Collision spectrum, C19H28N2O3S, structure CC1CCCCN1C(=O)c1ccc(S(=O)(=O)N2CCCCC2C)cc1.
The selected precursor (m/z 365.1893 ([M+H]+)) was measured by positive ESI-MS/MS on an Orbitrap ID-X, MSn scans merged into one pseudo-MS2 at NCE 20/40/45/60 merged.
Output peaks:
DOMINANT: 105.033 [C7H5O+] 202.123 [C13H16NO+] 266.084 [C13H16NO3S+] 365.189 [C19H29N2O3S+] | INTERMEDIATE: 51.023 [C4H3+] 55.054 [C4H7+] 77.038 [C6H5+] 95.049 [C6H7O+] 98.096 [C6H12N+] 159.104 [C11H13N+] 203.130 [C13H17NO+] | MINOR: 53.039 [C4H5+] 78.001 [CH4NOS+] 83.085 [C6H11+] 92.049 [C6H6N+] 104.026 [C7H4O+] 118.065 [C8H8N+] 120.044 [C7H6NO+] 132.044 [C8H6NO+] 145.089 [C10H11N+]
